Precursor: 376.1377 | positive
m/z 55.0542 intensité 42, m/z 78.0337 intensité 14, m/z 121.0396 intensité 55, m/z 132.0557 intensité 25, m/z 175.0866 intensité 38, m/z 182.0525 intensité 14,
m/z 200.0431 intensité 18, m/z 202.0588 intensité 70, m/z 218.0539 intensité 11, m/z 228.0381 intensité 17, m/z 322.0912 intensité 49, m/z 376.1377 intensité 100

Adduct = [M+H]+
Candidate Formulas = C18H16F3N5O (-0.7 ppm), C13H26ClNO9 (+2.2 ppm), C13H28ClFN3O2PS (-2.2 ppm), C15H25F4NOS2 (-2.5 ppm); 47 CHNOPSFCl formulas within 5 ppm
Formula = C18H16F3N5O
Fragments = 322.0912 C14H11F3N5O+, 202.0588 C8H7F3N3+, 175.0866 C10H11N2O+, 121.0396 C6H5N2O+, 55.0542 C4H7+
Smiles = Cn1c(C(F)(F)F)nc2cncc(C(=O)N(CC3CC3)c3cccnc3)c21
Name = N-(cyclopropylmethyl)-1-methyl-N-(pyridin-3-yl)-2-(trifluoromethyl)-1H-imidazo[4,5-c]pyridine-7-carboxamide
Instrument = Orbitrap ID-X, MSn scans merged into one pseudo-MS2
Collision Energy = NCE 20/40/45/60 merged
